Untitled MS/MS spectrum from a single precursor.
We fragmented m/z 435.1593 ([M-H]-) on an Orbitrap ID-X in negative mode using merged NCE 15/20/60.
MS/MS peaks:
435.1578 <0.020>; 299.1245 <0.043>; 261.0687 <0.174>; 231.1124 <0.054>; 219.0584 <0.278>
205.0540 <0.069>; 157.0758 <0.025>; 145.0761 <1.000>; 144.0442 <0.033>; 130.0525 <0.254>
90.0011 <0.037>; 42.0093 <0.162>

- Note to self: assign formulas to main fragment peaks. 261.0687 C13H13N2O2S-; 231.1124 C13H15N2O2-; 219.0584 C11H11N2OS-; 205.0540 C9H9N4S-; 145.0761 C9H9N2-; 90.0011 C2H4NOS-
- Fragment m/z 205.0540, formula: C9H9N4S-
- Loss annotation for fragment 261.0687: C9H10N4
- what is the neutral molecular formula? C22H24N6O2S
- Based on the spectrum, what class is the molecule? Organoheterocyclic compounds > Azoles > Tetrazoles
- Report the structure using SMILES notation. CCc1ccccc1-n1nnnc1SCC(=O)NCCc1c[nH]c2cc(OC)ccc12
